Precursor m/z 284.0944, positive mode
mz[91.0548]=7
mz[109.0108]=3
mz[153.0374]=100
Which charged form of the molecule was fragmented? [M+H]+
Neutral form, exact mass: 283.0878
Formula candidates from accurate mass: C11H19F2NOS2 (-1.7 ppm), C14H18FNS2 (+2.3 ppm), C13H17NO4S (-2.5 ppm); 29 CHNOPSFCl formulas within 10 ppm
From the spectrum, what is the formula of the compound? C13H17NO4S
Precursor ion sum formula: C13H18NO4S+
Annotated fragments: 153.0374 C8H9OS+
Structure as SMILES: CCc1cc(C(=O)N2CCOCC2C(=O)O)sc1C
Instrument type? Bruker timsTOF Pro 2
Energy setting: 40 eV
Collision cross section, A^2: 163.0
